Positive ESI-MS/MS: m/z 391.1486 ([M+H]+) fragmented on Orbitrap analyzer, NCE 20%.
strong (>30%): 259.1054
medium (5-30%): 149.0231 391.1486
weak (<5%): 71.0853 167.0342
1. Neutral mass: 390.1400
2. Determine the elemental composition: C15H18N8O5
3. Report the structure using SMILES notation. CNC(=O)c1cnn(-c2nc(N)c3ncn(C4OC(CO)C(O)C4O)c3n2)c1
4. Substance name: Regadenoson
